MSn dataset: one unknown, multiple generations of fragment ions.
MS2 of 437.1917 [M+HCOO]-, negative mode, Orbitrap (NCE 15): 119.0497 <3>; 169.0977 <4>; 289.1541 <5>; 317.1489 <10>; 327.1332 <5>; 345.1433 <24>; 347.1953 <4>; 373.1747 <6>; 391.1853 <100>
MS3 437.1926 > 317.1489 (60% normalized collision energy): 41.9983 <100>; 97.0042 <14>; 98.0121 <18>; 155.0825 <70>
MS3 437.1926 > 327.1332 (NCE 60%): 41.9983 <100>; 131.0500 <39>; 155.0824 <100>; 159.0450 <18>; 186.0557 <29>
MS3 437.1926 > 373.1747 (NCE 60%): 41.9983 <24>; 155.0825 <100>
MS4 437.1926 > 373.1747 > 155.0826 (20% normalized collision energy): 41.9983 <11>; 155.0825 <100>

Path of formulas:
C21H29N2O8- -(C4H8O4)-> C17H21N2O4-
C21H29N2O8- -(C3H10O4)-> C18H19N2O4-
1. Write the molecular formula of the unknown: C20H28N2O6
2. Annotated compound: JPM-OEt
3. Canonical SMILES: O=C(NCCc1ccc(O)cc1)C(CC(C)C)NC(=O)C1OC1C(=O)OCC
